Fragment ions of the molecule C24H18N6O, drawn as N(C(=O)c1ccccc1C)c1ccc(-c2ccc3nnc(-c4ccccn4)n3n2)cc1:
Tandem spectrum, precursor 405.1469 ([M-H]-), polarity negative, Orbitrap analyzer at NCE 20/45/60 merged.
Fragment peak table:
# Tall, above 30% of base peak
405.1467 [C24H17N6O-] 235.0866 196.0619 [C10H6N5-]
# Medium, 5-30%
287.1041 [C16H11N6-] 169.0510 117.0452 41.9980 [CNO-]
# Short, below 5%
143.0243
